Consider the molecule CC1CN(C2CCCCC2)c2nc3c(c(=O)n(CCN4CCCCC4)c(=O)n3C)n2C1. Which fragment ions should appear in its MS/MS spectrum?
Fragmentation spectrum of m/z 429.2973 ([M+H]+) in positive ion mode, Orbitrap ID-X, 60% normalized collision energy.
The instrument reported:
[
105.0695=9 <C8H9+>
110.0478=14
129.0444=8
159.0548=18
177.0652=8
191.1289=7 <C10H15N4+>
220.0827=14 <C9H10N5O2+>
262.1294=99 <C12H16N5O2+>
344.2074=100 <C18H26N5O2+>
]
